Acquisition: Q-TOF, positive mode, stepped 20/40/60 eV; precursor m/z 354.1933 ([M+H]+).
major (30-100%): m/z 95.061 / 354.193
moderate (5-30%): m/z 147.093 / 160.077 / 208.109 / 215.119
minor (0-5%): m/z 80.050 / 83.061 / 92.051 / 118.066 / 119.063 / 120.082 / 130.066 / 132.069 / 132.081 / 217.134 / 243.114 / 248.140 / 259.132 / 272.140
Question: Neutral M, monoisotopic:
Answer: 353.1852
Question: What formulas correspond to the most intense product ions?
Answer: 160.077 C10H10NO+; 147.093 C9H11N2+; 95.061 C5H7N2+
Question: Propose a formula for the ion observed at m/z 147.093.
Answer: C9H11N2+
Question: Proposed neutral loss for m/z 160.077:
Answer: C9H14N4O
Question: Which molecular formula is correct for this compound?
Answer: C19H23N5O2
Question: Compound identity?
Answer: (2S,3S)-1-cyclopropyl-N-[(1-methyl-1H-pyrazol-4-yl)methyl]-6-oxo-2-(pyridin-4-yl)piperidine-3-carboxamide
Question: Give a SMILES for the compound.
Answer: Cn1cc(CNC(=O)C2CCC(=O)N(C3CC3)C2c2ccncc2)cn1
